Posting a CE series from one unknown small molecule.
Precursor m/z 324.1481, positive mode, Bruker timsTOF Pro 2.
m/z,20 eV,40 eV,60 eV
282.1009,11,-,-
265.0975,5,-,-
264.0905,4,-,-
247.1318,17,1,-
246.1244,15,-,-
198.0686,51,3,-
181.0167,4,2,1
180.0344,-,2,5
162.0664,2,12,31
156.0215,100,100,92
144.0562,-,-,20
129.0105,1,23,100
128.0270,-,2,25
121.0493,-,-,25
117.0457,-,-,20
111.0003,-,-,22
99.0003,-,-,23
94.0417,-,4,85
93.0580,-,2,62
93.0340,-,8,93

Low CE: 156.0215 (C7H7ClNO+) most intense. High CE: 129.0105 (C6H6ClO+) most intense.
adduct: [M+H]+
fragments: 282.1009 C13H17ClN3O2+; 247.1318 C13H17N3O2+; 246.1244 C13H16N3O2+; 198.0686 C10H13ClNO+; 156.0215 C7H7ClNO+; 129.0105 C6H6ClO+; 128.0270 C6H7ClN+; 111.0003 C6H4Cl+
formula: C16H22ClN3O2
smiles: CC(C)Oc1c(Cl)cccc1NCc1noc(C(C)(C)C)n1
